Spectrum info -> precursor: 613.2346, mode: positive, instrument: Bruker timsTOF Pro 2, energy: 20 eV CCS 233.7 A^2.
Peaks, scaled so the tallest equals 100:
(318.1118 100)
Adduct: [2M+Na]+
Formula: C15H18FNO4
